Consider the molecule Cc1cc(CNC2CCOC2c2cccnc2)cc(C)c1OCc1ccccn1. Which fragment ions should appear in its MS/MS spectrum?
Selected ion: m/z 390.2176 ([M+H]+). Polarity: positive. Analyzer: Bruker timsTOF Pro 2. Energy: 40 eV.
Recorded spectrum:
Ion m/z    I          Ion
92.0501    29.4       C6H6N+
93.0579    100.0      C6H7N+
176.1077   40.3       C11H14NO+
198.1286   13.7       C14H16N+
211.1000   16.2       C14H13NO+
214.1232   13.5       C14H16NO+
226.1236   71.3       C15H16NO+
CCS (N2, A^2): 185.1
